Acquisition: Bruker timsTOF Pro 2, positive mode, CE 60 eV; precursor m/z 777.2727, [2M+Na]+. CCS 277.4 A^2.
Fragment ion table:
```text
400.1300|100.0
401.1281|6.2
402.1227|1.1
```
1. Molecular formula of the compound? C18H23N3O4S
2. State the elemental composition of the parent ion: C36H46N6NaO8S2+
3. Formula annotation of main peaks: 400.1300 C18H23N3NaO4S+
